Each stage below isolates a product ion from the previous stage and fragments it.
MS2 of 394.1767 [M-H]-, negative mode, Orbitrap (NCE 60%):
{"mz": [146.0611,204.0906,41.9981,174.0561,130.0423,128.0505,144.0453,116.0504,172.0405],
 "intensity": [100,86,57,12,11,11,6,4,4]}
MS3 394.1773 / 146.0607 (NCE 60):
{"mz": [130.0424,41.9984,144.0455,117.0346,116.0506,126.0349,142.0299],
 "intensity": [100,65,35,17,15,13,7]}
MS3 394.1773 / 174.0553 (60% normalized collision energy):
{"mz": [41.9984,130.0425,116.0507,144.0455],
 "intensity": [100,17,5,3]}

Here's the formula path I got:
C22H24N3O4-, minus C13H16N2O3 gives C9H8NO-
C22H24N3O4-, minus C12H16N2O2 gives C10H8NO2-
Suggest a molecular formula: C22H25N3O4. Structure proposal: C1c2ccccc2C(NC(=O)Nc2cc(C(=O)N3CCCC3)ccc2OC)C1O.
